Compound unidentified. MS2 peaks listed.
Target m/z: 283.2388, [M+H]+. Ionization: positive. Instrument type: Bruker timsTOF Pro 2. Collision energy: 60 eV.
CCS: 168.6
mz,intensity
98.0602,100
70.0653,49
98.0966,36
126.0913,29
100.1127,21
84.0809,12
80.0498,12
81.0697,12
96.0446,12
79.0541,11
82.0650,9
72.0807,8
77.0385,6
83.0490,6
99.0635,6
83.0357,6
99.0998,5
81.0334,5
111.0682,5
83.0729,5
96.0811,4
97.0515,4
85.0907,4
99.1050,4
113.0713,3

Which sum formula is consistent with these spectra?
C16H30N2O2
Translate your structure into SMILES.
C=C(C)CN(CC)C(=O)NCC1CCOC1C(C)(C)C
